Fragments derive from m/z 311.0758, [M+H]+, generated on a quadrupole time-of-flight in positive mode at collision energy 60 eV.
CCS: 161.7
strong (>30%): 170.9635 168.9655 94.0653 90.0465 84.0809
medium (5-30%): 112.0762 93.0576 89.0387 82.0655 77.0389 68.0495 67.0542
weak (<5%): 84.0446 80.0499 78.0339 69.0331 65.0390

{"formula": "C14H19BrN2O", "smiles": "CN(Cc1ccccc1Br)C(=O)C1CCNCC1"}
